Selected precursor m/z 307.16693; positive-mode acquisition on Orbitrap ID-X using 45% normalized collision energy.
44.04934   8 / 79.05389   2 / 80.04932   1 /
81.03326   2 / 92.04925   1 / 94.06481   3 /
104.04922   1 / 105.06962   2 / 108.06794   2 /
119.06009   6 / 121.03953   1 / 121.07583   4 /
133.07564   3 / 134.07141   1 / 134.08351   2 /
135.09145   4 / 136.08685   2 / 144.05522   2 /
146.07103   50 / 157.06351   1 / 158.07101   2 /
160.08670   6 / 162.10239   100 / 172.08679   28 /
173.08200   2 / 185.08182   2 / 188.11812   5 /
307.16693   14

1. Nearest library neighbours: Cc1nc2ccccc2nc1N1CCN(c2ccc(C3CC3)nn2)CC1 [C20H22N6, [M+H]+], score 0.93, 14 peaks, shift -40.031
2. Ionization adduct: [M+H]+
3. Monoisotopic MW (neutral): 306.1593
4. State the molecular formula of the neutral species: C17H18N6
5. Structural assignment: N#Cc1ccc(N2CCN(c3ccc(C4CC4)nn3)CC2)nc1
